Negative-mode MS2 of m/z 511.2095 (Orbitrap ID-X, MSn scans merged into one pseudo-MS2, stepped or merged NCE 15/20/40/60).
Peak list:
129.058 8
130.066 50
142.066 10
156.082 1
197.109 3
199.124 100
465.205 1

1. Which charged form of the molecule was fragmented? [M+HCOO]-
2. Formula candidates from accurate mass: C27H26N6O2 (-0.9 ppm), C14H33F3N8O2S2 (-1.5 ppm), C23H34ClF3O4 (+3.3 ppm), C23H35Cl2F3N2 (-3.5 ppm); 109 CHNOPSFCl formulas within 5 ppm
3. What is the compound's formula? C27H26N6O2
4. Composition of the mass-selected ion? C28H27N6O4-
5. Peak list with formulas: 199.124 C13H15N2-; 142.066 C10H8N-; 130.066 C9H8N-
6. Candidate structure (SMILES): O=C(Nc1cccc(Cn2nc3ccccn3c2=O)c1)N1CCCC(c2cc3ccccc3[nH]2)C1
